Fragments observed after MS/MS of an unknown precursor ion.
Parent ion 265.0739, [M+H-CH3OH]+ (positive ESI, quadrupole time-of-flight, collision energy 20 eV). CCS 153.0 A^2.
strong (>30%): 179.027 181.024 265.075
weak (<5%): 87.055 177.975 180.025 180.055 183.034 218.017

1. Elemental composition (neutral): C14H17ClN2O3
2. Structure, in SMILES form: COCCN1C(=O)NC2CC1(C)Oc1c(Cl)cccc12
3. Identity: 6-chloro-10-(2-methoxyethyl)-9-methyl-8-oxa-10,12-diazatricyclo[7.3.1.0,2,7]trideca-2,4,6-trien-11-one
